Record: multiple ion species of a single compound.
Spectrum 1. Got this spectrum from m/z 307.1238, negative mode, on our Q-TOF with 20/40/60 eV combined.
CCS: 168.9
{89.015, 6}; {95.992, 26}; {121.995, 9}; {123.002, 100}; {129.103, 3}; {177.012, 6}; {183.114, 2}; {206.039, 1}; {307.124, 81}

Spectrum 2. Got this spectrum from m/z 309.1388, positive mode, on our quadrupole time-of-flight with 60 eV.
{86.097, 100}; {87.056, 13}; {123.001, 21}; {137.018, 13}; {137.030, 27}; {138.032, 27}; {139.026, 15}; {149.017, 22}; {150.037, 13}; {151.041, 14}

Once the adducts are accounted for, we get 308.1311 from 307.1238 as [M-H]-, 308.1315 from 309.1388 as [M+H]+.
Formula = C14H20N4O2S
Fragments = from the [M+H]+ precursor, 149.017 C7H5N2S+; 137.030 C7H7NS+; 137.018 C6H5N2S+; 123.001 C5H3N2S+; 86.097 C5H12N+
Smiles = CC(C)CN(CCC(=O)Nc1sccc1C#N)CC(N)=O
